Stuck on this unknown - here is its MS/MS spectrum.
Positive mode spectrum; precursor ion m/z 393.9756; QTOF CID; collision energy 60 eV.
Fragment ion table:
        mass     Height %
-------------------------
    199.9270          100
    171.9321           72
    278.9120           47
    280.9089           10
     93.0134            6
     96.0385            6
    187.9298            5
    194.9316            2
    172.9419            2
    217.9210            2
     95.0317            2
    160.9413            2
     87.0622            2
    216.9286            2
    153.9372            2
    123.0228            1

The [M+H]+ assignment implies a neutral mass of 393.9756 - 1.0073 = 392.9683 Da.
The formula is C13H13BrFNO5S (+0.4 ppm, RDBE 7).
Identify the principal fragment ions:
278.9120 C8H5BrFO3S+, loss of C5H9NO2
199.9270 C7H2BrFO+, loss of C6H12NO4S
171.9321 C6H2BrF+, loss of C7H12NO5S
Proposed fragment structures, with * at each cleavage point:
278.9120 *C(=O)c1cc(Br)cc(S(C)(=O)=O)c1F
199.9270 *C(=O)c1cc(Br)cc(*)c1F
171.9321 *c1cc(Br)cc(*)c1F
The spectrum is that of 1-(5-bromo-2-fluoro-3-methanesulfonylbenzoyl)pyrrolidine-3-carboxylic acid, C13H13BrFNO5S, SMILES CS(=O)(=O)c1cc(Br)cc(C(=O)N2CCC(C(=O)O)C2)c1F.
